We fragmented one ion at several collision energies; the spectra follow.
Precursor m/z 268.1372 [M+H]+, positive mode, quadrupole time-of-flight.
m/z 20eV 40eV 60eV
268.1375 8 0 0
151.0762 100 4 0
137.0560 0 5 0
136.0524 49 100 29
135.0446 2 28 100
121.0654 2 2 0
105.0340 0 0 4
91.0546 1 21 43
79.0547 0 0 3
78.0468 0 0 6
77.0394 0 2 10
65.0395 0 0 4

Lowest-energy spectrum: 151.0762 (C9H11O2+) on top. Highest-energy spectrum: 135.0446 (C8H7O2+) on top.
From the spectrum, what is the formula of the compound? C14H21NO2S. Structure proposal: COc1cccc(CNC2CCSCC2)c1OC. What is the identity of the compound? N-[(2,3-dimethoxyphenyl)methyl]thian-4-amine.
